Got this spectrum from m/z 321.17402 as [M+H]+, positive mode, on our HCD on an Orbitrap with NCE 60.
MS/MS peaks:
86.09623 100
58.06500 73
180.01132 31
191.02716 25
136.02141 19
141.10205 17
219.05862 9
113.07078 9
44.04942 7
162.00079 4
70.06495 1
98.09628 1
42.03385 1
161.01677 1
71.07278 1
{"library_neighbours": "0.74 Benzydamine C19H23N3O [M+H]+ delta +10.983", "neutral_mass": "320.1671", "candidate_formulas": "C14H26FN2O3P (+0.7 ppm), C16H24N4OS (-1.1 ppm), C16H30ClO2P (-1.4 ppm), C15H28O5S (+3.1 ppm), C18H25ClN2O (+3.8 ppm); 13 CHNOPSFCl formulas within 5 ppm", "formula": "C16H24N4OS", "precursor_ion": "C16H25N4OS+", "name": "N-(3-{[3-(dimethylamino)propyl]amino}propyl)-1,3-benzothiazole-2-carboxamide", "smiles": "CN(C)CCCNCCCNC(=O)c1nc2ccccc2s1"}
